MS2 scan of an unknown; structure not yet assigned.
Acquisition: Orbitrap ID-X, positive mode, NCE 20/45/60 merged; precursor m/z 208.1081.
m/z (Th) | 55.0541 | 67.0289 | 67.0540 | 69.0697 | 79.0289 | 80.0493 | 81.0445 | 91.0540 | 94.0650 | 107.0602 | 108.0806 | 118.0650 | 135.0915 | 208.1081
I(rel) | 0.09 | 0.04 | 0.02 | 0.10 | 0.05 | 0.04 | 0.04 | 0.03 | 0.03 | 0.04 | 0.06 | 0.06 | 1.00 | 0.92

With [M+H]+ as the ion type, we get M = 208.1081 - 1.0073 = 207.1008.
Mass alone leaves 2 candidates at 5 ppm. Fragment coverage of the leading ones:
C10H13N3O2 +0.2 ppm, 100%
C5H14ClN7 +4.4 ppm, 13%
We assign C10H13N3O2, which fits the MS/MS peaks best (+0.2 ppm; RDBE = 6).
My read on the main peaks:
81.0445 C4H5N2+, loss of C6H9NO2
79.0289 C4H3N2+, loss of C6H11NO2
69.0697 C5H9+, loss of C5H5N3O2
55.0541 C4H7+, loss of C6H7N3O2
Explained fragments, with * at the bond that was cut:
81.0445 *c1cc(*)ncn1
79.0289 *c1cc(*)ncn1
69.0697 *CCCCC*
This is 6-(piperidin-1-yl)pyrimidine-4-carboxylic acid (C10H13N3O2): O=C(O)c1cc(N2CCCCC2)ncn1
